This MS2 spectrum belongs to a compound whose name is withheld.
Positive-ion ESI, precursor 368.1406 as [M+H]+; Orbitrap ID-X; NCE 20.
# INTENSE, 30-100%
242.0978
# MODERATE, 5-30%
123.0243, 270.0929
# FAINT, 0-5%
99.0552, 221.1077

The [M+H]+ assignment implies a neutral mass of 368.1406 - 1.0073 = 367.1333 Da.
Of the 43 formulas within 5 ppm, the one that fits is C20H18FN3O3 (+0.3 ppm, RDBE 13).
Going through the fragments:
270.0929 C16H13FNO2+, loss of C4H6N2O
242.0978 C15H13FNO+, loss of C5H6N2O2
123.0243 C7H4FO+, loss of C13H15N3O2
99.0552 C4H7N2O+, loss of C16H12FNO2
Which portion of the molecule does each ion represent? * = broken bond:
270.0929 *C(=O)C(Cc1ccccc1)NC(=O)c1ccccc1F
242.0978 *C(Cc1ccccc1)NC(=O)c1ccccc1F
123.0243 *C(=O)c1ccccc1F
99.0552 *Nc1cc(C)on1
Conclusion: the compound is c1(NC(=O)C(Cc2ccccc2)NC(=O)c2ccccc2F)cc(C)on1, formula C20H18FN3O3.
Isomers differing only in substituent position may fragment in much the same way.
